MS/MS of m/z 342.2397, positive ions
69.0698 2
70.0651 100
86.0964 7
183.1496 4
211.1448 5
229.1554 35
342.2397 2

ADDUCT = [M+H]+
NEUTRAL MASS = 341.2315
FORMULA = C17H31N3O4
FRAGMENTS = 229.1554 C11H21N2O3+; 211.1448 C11H19N2O2+; 183.1496 C10H19N2O+; 86.0964 C5H12N+; 70.0651 C4H8N+
DIAGNOSTIC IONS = 86.0964 = leucine/isoleucine immonium, 70.0651 = pyrrolinium (proline/pyrrolidine immonium)
CLASS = Organic acids and derivatives > Carboxylic acids and derivatives > Amino acids, peptides, and analogues
NP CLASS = Amino acids and Peptides > Small peptides
SMILES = C1(C(=O)NC(C(=O)O)C(C)CC)CCCN1C(=O)C(N)C(C)CC
NAME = diprotin A
INSTRUMENT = Orbitrap ID-X, MSn scans merged into one pseudo-MS2
COLLISION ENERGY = stepped or merged NCE 20/30/40/60
